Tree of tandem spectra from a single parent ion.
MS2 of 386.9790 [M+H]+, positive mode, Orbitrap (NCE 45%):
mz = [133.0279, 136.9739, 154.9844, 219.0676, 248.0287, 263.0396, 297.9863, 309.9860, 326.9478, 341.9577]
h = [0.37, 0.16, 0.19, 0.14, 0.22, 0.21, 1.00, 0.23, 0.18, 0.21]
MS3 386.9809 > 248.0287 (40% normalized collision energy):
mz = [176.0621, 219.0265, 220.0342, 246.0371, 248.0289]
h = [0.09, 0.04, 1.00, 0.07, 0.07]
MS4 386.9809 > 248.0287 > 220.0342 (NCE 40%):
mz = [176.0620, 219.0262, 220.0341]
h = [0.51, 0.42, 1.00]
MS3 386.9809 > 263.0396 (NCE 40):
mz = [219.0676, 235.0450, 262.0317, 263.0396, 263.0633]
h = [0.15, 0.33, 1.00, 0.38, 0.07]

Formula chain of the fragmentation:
C17H12BrN2O2S+ -(CH3BrNO)-> C16H9NOS+
What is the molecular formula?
C17H11BrN2O2S
Proposed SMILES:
O=C1OC(Nc2nc(-c3cccc(Br)c3)cs2)c2ccccc21
